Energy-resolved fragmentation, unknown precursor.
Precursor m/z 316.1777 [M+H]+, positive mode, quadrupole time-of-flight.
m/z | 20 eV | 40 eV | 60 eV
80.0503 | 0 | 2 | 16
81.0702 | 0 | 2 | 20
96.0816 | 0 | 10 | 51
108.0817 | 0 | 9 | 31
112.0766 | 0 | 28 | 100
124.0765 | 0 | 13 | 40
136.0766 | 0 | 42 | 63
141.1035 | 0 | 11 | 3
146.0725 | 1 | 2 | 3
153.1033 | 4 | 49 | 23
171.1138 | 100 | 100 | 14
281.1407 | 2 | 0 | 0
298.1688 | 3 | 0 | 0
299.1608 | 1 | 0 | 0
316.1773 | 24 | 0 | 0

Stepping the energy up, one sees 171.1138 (C8H15N2O2+) lose its lead to 112.0766 (C6H10NO+).
- Neutral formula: C16H21N5O2
- Compound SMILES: NC(=O)CC1(O)CCCN(Cc2nncn2-c2ccccc2)C1
